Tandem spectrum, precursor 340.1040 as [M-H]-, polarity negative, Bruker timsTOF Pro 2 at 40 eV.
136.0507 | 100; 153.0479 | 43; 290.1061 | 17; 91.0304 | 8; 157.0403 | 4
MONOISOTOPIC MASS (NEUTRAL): 341.1106. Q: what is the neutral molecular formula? C16H18ClF2N3O. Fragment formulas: 290.1061 C15H17ClN3O-; 153.0479 C9H10Cl-; 136.0507 C6H6N3O-; 91.0304 C5H3N2-. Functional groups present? amide; benzene ring; imidazole; aryl chloride. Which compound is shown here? 2-(3-chlorophenyl)-N-{2-[1-(difluoromethyl)-1H-imidazol-2-yl]ethyl}-2-methylpropanamide. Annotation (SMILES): N(CCc1nccn1C(F)F)C(=O)C(C)(C)c1cccc(Cl)c1.
